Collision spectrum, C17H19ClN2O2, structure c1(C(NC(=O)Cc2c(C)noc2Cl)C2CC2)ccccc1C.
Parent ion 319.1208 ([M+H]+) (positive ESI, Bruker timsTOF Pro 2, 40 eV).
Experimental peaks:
strong (>30%): 105.070 145.102 162.129
medium (5-30%): 70.066 75.995 91.055 115.056 117.071 120.081 129.071 130.006 130.079 143.086
weak (<5%): 111.056 128.063
